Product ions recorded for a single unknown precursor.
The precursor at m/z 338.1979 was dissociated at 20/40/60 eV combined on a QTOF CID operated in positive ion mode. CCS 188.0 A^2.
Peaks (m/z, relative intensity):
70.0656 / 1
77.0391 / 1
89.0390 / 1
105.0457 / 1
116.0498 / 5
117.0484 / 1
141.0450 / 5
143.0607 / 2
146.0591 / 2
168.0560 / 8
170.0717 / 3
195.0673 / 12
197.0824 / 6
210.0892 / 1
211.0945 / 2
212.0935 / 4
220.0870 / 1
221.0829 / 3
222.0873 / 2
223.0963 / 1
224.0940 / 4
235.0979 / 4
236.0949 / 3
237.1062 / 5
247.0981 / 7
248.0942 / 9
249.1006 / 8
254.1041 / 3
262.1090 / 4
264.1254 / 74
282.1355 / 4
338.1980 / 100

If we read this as [M+H]+, the neutral should be 338.1979 - 1.0073 = 337.1906 Da.
My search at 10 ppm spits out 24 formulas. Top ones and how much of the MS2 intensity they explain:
C16H32FNOS2 -0.9 ppm, 55%
C19H23N5O +1.1 ppm, 78%
C11H27N7O3S +3.0 ppm, 65%
C14H23F4N5 +4.9 ppm, 48%
Final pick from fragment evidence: C19H23N5O, at +1.1 ppm, RDBE 11.
Main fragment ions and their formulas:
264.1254 C15H14N5+, loss of C4H10O
262.1090 C15H12N5+, loss of C4H12O
248.0942 C14H10N5+, loss of C5H14O
247.0981 C15H11N4+, loss of C4H13NO
235.0979 C14H11N4+, loss of C5H13NO
224.0940 C12H10N5+, loss of C7H14O
212.0935 C11H10N5+, loss of C8H14O
197.0824 C11H9N4+, loss of C8H15NO
195.0673 C11H7N4+, loss of C8H17NO
Assigned: 6-[3-(2-methylpropoxy)pyrrolidin-1-yl]-9-phenyl-9H-purine / C19H23N5O / c1cccc(-n2cnc3c(N4CCC(OCC(C)C)C4)ncnc32)c1
